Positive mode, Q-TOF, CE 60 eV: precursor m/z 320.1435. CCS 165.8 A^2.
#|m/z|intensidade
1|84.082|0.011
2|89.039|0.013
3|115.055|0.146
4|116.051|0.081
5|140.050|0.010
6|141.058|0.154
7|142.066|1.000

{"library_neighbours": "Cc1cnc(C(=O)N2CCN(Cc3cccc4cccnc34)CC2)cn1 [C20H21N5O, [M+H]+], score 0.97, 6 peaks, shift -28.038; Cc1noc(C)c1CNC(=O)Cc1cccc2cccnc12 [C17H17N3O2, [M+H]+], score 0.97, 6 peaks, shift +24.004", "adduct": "[M+H]+", "candidate_formulas": "C16H18F5N (+0.9 ppm), C16H21N3O2S (+2.4 ppm), C11H22ClN7S (+5.1 ppm), C13H19F2N3O4 (+5.8 ppm), C17H22NO3P (+7.8 ppm); 43 CHNOPSFCl formulas within 10 ppm", "formula": "C16H21N3O2S", "fragments": "142.066 C10H8N+; 141.058 C10H7N+; 116.051 C5H10NS+", "groups": "secondary amine, sulfonamide, benzene ring, pyridine, pyrrolidine", "name": "methyl({1-[(quinolin-8-yl)methanesulfonyl]pyrrolidin-2-yl}methyl)amine", "smiles": "CNCC1CCCN1S(=O)(=O)Cc1cccc2cccnc12"}
